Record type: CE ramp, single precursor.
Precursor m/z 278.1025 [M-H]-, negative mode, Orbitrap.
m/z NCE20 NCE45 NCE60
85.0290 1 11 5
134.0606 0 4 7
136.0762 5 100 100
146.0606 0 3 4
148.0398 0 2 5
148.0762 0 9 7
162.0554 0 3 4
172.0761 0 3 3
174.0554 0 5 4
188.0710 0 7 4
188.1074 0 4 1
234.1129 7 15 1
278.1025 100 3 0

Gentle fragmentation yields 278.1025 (C14H16NO5-) as the main ion, while stronger fragmentation makes 136.0762 (C8H10NO-) the main ion.
Fragmentation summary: 234.1129 C13H16NO3-; 136.0762 C8H10NO-; 85.0290 C4H5O2-
Based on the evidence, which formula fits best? C14H17NO5
Annotation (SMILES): Cc1ccc(NC(=O)C2CCC(C(=O)O)O2)c(C)c1O
